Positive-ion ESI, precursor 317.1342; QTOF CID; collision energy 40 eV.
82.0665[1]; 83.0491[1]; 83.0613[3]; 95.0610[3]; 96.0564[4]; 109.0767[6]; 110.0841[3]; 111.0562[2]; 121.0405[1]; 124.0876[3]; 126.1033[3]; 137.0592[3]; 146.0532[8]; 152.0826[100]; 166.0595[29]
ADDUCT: [M+H]+
FORMULA: C12H15F3N6O
GROUPS: urea; pyrazole; trifluoromethyl
SMILES: Cc1nn(C)c(C)c1NC(=O)Nc1ccn(CC(F)(F)F)n1
